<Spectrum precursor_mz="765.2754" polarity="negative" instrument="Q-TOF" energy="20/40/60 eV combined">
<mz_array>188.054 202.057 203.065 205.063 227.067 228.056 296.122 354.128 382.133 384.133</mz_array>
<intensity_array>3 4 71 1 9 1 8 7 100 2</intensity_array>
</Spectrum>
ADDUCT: [2M-H]-
FORMULA: C19H21N5O2S
FRAGMENTS: 203.065 C11H11N2S-
GROUPS: amide; benzene ring; thiazole
SMILES: Cc1ccc(-c2csc(NC(=O)c3cn(CC4(C)COC4)nn3)n2)c(C)c1
